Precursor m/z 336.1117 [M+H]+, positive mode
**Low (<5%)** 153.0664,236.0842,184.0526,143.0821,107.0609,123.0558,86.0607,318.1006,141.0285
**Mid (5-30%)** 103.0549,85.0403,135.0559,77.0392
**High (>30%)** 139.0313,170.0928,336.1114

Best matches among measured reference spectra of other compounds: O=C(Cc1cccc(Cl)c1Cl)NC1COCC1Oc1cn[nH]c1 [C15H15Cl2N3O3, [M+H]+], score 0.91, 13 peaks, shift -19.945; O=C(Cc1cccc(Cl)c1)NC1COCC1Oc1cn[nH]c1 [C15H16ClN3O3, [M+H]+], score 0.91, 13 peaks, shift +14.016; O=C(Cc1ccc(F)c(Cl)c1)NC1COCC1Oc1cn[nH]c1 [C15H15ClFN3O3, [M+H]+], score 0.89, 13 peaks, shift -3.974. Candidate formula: C16H18ClN3O3. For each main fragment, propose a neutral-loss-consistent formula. 170.0928 C7H12N3O2+, 139.0313 C8H8Cl+, 103.0549 C8H7+. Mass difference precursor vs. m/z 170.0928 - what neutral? C9H7ClO. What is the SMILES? Cc1cccc(CC(=O)NC2COCC2Oc2cn[nH]c2)c1Cl. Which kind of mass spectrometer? Bruker timsTOF Pro 2. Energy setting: stepped 20/40/60 eV. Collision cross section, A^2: 171.2.
